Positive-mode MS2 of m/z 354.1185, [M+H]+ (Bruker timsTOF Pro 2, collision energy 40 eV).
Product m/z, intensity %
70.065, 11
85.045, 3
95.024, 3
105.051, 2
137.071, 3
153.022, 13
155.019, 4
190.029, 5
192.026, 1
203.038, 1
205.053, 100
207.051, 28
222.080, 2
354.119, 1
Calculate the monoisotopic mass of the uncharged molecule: 353.1106
Precursor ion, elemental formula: C17H19ClF2N3O+
Base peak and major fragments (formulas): 205.053 C11H10ClN2+; 85.045 C5H6F+; 70.065 C4H8N+
Propose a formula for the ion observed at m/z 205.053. C11H10ClN2+
Assign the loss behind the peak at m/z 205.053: C6H9F2NO
Do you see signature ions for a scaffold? 70.065 = pyrrolinium (proline/pyrrolidine immonium)
What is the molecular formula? C17H18ClF2N3O
DBE: 9
Which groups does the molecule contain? amide, benzene ring, pyrrolidine, imidazole, aryl chloride
Assigned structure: O=C(C1CCC(F)(F)C1)N1CCCC1c1nc2cc(Cl)ccc2[nH]1
